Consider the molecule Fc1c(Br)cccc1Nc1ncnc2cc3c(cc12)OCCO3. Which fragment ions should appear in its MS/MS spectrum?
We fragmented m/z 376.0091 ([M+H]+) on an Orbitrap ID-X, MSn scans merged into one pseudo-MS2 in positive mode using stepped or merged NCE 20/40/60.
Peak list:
> 30 % | 376.0095 [C16H12BrFN3O2+],193.0636,241.0648,278.0927 [C16H12N3O2+],221.0586
5–30 % | 277.0849 [C16H11N3O2+],302.9805,197.0511,222.0665,240.0570 [C13H7FN3O+],213.0699,299.9769 [C13H7BrN3O+]
